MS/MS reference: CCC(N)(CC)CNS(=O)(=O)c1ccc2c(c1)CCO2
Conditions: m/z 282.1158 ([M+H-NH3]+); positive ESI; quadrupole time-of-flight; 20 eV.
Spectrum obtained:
• 98.0976|22
• 99.1039|17
• 183.0111|100
